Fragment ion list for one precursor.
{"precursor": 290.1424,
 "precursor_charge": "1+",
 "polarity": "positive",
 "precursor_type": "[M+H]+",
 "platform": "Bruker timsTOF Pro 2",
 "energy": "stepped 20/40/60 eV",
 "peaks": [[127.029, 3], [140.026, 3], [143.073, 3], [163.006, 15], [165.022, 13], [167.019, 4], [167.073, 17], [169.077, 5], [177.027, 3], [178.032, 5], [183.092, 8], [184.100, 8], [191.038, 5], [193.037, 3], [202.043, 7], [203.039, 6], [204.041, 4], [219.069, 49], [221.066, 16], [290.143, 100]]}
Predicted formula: C16H20ClN3
Please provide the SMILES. N#Cc1cccc(Cl)c1N1CCC(N2CCCC2)CC1
